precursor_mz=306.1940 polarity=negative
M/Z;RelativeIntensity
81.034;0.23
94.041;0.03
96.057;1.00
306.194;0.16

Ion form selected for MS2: [M-H]-
Neutral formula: C15H25N5O2
Top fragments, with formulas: 96.057 C4H6N3-; 81.034 C5H5O-
Notes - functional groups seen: amide, urea, piperidine, pyrazole
Suggested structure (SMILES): CC(C)CC(=O)N1CCC(NC(=O)Nc2ccnn2C)CC1
MS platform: Bruker timsTOF Pro 2
CE: 20/40/60 eV combined
CCS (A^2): 187.6
